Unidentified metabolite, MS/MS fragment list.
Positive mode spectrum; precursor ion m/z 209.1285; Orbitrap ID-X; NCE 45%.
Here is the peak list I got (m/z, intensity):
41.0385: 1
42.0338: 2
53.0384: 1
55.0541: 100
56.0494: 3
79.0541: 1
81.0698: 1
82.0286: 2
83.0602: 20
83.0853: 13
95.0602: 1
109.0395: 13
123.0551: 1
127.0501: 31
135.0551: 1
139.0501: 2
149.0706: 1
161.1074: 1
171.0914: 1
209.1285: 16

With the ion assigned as [M+H]+, the free molecule has mass 209.1285 - 1.0073 = 208.1212.
Note: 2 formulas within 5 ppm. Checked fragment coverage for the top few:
C11H16N2O2 +0.2 ppm, 99%
C6H17ClN6 +4.3 ppm, 61%
The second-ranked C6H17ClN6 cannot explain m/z 161.1074, whereas C11H16N2O2 assigns it as C10H13N2+.
We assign C11H16N2O2, which fits the MS/MS peaks best (+0.2 ppm; RDBE = 5).
Formulas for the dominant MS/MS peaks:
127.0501 C5H7N2O2+, loss of C6H10
109.0395 C5H5N2O+, loss of C6H12O
83.0853 C6H11+, loss of C5H6N2O2
83.0602 C4H7N2+, loss of C7H10O2
55.0541 C4H7+, loss of C7H10N2O2
Structure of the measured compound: 3-cyclohexyl-1-methyl-1H-pyrazole-4-carboxylic acid, C11H16N2O2, C1CCCC(c2nn(C)cc2C(=O)O)C1.
